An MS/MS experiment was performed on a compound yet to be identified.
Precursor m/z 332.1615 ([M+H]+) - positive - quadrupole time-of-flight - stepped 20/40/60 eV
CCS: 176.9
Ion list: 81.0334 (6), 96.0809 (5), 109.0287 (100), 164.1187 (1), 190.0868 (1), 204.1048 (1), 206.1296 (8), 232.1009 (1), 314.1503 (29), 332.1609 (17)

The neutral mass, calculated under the [M+H]+ assumption, is 332.1615 - 1.0073 = 331.1542 Da.
Even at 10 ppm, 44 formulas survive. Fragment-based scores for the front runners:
C10H21N9O2S +1.0 ppm, 100%
C17H21N3O4 +3.1 ppm, 98%
C15H18FN7O -4.4 ppm, 100%
C10H18FN9O3 +7.7 ppm, 100%
C12H19F2N7O2 -7.9 ppm, 100%
Spectrum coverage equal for C17H21N3O4 and C10H21N9O2S. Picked C17H21N3O4, +3.1 ppm, RDBE 9.
Given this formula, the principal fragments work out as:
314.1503 C17H20N3O3+, loss of water (H2O)
206.1296 C11H16N3O+, loss of C6H6O3
109.0287 C6H5O2+, loss of C11H17N3O2
96.0809 C6H10N+, loss of C11H12N2O4
81.0334 C5H5O+, loss of C12H17N3O3
Bond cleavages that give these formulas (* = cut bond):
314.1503 *C1(Cc2nc(C3CC3)no2)CCCN(C(=O)c2coc(C)c2)C1
206.1296 *N1CCCC(*)(Cc2nc(C3CC3)no2)C1
109.0287 *C(=O)c1coc(C)c1
81.0334 *c1coc(C)c1
Pretty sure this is Cc1cc(C(=O)N2CCCC(O)(Cc3nc(C4CC4)no3)C2)co1 - formula checks out as C17H21N3O4.
